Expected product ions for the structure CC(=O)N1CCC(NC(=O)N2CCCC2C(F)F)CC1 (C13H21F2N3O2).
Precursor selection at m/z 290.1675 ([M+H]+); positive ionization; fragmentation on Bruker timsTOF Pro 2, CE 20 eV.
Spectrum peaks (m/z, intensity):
data <- data.frame(mz = c(122.078, 125.108, 126.092, 127.087, 148.058, 169.098, 290.168),
  abundance = c(100, 3, 5, 7, 15, 35, 13),
  ion = c("C5H10F2N+", "C7H13N2+", "C7H12NO+", "C6H11N2O+", "C6H8F2NO+", "C8H13N2O2+", "C13H22F2N3O2+"))
